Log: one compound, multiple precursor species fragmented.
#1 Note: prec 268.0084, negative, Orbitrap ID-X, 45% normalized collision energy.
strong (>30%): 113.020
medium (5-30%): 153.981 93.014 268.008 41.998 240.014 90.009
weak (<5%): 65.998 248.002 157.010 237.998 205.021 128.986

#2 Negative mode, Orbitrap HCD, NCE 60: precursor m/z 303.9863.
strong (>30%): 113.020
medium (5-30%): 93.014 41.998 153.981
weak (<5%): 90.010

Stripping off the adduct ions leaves 269.0157 from 268.0084 as [M-H]-; 269.0169 from 303.9863 as [M+Cl]-.
Composition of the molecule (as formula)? C11H6ClF2N3O. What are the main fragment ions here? from the [M+Cl]- precursor, 153.981 C5HClN3O-; 113.020 C6H3F2-; 93.014 C6H2F-; 90.010 C4N3-; 41.998 CNO-. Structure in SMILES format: O=C(Nc1cnc(Cl)nc1)c1ccc(F)c(F)c1.
